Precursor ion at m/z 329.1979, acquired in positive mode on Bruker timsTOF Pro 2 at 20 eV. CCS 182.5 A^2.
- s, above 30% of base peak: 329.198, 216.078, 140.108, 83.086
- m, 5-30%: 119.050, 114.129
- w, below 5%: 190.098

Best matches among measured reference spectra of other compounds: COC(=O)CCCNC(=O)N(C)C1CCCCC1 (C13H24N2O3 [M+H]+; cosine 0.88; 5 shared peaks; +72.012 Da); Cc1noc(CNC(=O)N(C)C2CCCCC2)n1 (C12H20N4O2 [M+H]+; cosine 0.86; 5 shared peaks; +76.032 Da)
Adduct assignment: [M+H]+
Monoisotopic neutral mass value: 328.1899
Possible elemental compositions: C18H24N4O2 (+2.1 ppm), C14H29FO7 (+2.7 ppm), C17H28O6 (+6.2 ppm), C13H22F2N8 (-8.9 ppm); 29 CHNOPSFCl formulas within 10 ppm
What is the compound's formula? C18H24N4O2
Which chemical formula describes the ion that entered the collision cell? C18H25N4O2+
What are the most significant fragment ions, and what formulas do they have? 216.078 C11H10N3O2+, 140.108 C8H14NO+, 114.129 C7H16N+, 83.086 C6H11+
Give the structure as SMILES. Cc1ccccc1-c1nc(CNC(=O)N(C)CC2CCCC2)no1
